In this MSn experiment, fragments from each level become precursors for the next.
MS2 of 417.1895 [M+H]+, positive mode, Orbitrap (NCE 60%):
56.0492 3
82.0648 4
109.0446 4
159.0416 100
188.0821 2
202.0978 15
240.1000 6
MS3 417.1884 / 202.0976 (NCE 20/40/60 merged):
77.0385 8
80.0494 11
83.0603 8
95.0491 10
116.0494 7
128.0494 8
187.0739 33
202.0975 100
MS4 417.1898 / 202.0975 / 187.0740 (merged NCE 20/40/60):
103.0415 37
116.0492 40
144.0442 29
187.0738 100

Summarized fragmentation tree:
C22H24F3N4O+, minus C11H12F3N gives C11H12N3O+, minus CH3 gives C10H9N3O+
Question: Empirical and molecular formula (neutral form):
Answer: C22H23F3N4O
Question: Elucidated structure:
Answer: Cn1nc(C2CCN(Cc3cccc(C(F)(F)F)c3)CC2)n(-c2ccccc2)c1=O
